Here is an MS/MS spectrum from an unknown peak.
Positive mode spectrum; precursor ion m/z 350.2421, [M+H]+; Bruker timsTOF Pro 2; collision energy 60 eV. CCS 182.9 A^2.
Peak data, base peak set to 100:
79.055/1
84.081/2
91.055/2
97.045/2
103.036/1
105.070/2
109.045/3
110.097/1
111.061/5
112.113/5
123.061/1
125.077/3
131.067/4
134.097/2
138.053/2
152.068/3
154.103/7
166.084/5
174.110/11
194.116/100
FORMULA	C17H30F3N3O
SMILES	CCN1CCC(NC(=O)CN2CCC(C(F)(F)F)C(C)(C)C2)CC1
